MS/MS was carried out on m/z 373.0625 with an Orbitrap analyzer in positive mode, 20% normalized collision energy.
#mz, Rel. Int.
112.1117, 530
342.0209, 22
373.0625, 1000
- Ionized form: [M+H]+
- Which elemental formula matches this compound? C12H17IN6
- Ion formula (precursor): C12H18IN6+
- Candidate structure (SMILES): CN1CCC(Cn2nc(I)c3c(N)ncnc32)CC1
